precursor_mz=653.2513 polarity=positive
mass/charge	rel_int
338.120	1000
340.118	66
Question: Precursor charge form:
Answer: [2M+Na]+
Question: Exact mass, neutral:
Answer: 315.1304
Question: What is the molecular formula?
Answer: C15H22FNO3S
Question: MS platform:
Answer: Bruker timsTOF Pro 2
Question: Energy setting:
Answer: 20 eV
Question: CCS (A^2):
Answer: 264.9
